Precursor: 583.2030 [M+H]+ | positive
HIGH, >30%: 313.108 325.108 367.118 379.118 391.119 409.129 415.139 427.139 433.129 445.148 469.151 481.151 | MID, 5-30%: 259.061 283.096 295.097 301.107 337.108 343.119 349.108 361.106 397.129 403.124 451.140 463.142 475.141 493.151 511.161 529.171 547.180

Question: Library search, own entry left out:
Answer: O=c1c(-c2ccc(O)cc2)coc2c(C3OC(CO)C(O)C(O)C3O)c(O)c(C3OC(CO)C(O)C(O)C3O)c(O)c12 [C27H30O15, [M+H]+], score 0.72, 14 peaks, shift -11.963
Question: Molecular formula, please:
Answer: C27H34O14
Question: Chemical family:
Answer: Phenylpropanoids and polyketides > Linear 1,3-diarylpropanoids > Chalcones and dihydrochalcones
Question: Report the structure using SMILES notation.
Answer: O=C(CCc1ccccc1)c1c(O)c(C2OC(CO)C(O)C(O)C2O)c(O)c(C2OC(CO)C(O)C(O)C2O)c1O
Question: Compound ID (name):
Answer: 1-[2,4,6-Trihydroxy-3,5-bis(beta-D-glucopyranosyl)phenyl]-3-phenyl-1-propanone
Question: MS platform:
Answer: Orbitrap ID-X
Question: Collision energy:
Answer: 20% (normalized)
